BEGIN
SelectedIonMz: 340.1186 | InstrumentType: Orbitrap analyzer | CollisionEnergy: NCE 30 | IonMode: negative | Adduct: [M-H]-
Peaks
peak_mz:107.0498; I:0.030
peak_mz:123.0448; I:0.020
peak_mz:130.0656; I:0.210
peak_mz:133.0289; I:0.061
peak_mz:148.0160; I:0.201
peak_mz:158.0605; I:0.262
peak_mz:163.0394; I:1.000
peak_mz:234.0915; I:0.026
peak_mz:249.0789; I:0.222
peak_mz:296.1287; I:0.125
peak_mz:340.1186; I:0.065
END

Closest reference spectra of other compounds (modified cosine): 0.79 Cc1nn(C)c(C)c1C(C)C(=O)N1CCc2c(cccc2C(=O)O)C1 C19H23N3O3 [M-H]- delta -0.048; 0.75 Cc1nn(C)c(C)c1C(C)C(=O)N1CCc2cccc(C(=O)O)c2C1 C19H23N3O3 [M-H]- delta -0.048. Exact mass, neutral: 341.1263. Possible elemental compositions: C11H23N3O7S (+0.6 ppm), C17H21F2NO2S (-0.7 ppm), C19H19NO5 (-1.3 ppm), C15H15F4N5 (-1.4 ppm), C13H28NO3PS2 (+3.1 ppm); 29 CHNOPSFCl formulas within 5 ppm. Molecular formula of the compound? C19H19NO5. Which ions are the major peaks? 163.0394 C9H7O3-; 158.0605 C10H8NO-; 130.0656 C9H8N-. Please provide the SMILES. COc1ccc(OC)c(C(=O)N2CCc3c(cccc3C(=O)O)C2)c1.
